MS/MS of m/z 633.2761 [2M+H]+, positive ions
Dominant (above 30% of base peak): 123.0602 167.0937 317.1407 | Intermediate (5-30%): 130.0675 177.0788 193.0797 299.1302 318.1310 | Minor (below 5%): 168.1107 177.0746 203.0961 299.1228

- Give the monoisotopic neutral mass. 316.1336
- what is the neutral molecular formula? C16H17FN4O2
- Which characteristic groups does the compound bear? amide, lactam, benzene ring, pyrazole, aryl fluoride
- Canonical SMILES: c12cc(NC(=O)C(C)c3cccc(F)c3)nn1CCN(C)C2=O
- Instrument: Bruker timsTOF Pro 2
- Which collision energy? 60 eV
- CCS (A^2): 233.9
